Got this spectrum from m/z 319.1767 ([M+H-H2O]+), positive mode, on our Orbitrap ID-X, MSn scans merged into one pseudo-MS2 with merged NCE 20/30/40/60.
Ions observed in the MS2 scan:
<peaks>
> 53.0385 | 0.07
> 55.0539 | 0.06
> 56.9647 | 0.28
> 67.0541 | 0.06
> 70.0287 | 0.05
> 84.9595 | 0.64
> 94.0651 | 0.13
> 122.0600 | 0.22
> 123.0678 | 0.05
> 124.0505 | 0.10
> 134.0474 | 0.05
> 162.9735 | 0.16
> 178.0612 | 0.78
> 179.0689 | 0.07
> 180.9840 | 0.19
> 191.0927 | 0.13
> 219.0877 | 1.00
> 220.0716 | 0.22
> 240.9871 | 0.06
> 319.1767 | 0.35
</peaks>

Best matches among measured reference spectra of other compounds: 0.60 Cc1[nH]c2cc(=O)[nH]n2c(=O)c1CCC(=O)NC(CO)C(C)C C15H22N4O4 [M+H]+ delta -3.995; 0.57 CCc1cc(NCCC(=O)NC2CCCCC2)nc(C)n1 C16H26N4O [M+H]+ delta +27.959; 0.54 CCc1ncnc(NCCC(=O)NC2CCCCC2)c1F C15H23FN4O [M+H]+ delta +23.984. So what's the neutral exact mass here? 336.1798. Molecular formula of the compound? C16H24N4O4. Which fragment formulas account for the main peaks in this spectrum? 220.0716 C10H10N3O3+, 219.0877 C10H11N4O2+, 191.0927 C9H11N4O+, 178.0612 C8H8N3O2+, 122.0600 C7H8NO+. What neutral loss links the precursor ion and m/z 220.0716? C6H13N. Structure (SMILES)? CCC(C)C(CO)NC(=O)CCc1c(C)[nH]c2cc(=O)[nH]n2c1=O.
